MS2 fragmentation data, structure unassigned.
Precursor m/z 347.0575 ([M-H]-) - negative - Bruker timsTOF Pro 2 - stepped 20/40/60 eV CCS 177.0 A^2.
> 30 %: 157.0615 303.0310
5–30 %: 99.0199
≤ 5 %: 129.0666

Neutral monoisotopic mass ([M-H]-): 347.0575 + 1.0073 = 348.0648 Da
119 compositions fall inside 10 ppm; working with C14H18Cl2N2O4 (+1.2 ppm; RDBE 6).
Sub-formulas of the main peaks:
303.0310 C12H13Cl2N2O3-, loss of C2H4O
157.0615 C6H9N2O3-, loss of C8H8Cl2O
Verdict: CC(O)CNC(=O)C(NC(=O)c1cc(Cl)ccc1Cl)C(C)O (formula C14H18Cl2N2O4).
